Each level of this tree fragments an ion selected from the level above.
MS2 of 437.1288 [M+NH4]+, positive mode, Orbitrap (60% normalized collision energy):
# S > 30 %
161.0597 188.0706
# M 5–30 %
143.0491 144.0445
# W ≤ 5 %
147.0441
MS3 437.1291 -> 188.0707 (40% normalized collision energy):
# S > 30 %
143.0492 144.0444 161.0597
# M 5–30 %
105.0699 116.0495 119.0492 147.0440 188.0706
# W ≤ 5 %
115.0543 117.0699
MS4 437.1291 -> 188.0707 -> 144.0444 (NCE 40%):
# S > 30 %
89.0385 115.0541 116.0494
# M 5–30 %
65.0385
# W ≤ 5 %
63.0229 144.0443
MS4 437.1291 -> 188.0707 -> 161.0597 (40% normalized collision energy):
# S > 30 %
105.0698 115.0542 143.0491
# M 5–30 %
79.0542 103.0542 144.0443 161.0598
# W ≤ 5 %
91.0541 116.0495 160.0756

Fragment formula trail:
C19H22FN4O5S+ -(C8H12FN3O3S)-> C11H10NO2+ -(C2H4O)-> C9H6NO+
C19H22FN4O5S+ -(C8H12FN3O3S)-> C11H10NO2+ -(CHN)-> C10H9O2+
FORMULA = C19H18FN3O5S
SMILES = Cc1ccc2c(c1)C(=O)N(C(C)C(=O)Nc1ccc(F)c(NS(C)(=O)=O)c1)C2=O
